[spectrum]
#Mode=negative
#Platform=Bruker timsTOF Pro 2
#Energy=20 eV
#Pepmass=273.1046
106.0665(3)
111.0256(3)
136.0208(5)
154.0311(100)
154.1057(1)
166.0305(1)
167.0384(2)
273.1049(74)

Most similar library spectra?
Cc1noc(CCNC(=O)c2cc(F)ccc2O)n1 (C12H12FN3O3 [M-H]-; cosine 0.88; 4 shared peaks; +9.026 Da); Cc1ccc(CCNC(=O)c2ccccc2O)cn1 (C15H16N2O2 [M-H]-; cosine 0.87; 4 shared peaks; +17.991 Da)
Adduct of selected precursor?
[M-H]-
Formula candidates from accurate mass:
C15H15FN2O2 (+0.4 ppm), C8H15FN8S (-2.1 ppm), C8H20FN2O5P (+9.1 ppm); 26 CHNOPSFCl formulas within 10 ppm
Deduce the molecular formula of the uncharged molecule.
C15H15FN2O2
Formula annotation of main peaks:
154.0311 C7H5FNO2-; 136.0208 C7H3FNO-; 106.0665 C7H8N-
Fragment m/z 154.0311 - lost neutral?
C8H9N
Annotated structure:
n1ccc(C(C)CNC(=O)c2cc(F)ccc2O)cc1
